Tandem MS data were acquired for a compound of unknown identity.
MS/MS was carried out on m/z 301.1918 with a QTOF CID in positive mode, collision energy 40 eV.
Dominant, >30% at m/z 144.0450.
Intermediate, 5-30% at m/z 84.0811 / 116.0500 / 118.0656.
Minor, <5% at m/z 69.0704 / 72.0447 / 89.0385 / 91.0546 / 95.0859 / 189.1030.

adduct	[M+H]+
formula	C18H24N2O2
smiles	c12ccc(C(=O)N(CC)C3CCOC(C)(C)C3)cc1cc[nH]2
